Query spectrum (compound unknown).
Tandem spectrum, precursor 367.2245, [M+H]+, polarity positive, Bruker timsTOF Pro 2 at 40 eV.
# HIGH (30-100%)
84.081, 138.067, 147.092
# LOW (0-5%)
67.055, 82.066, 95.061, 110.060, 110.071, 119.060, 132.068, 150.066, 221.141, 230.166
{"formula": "C20H26N6O", "groups": "urea; benzene ring; piperidine; imidazole; pyrazole", "smiles": "CCc1nc2ccccc2n1C1CCN(C(=O)Nc2cn(C)nc2C)CC1"}
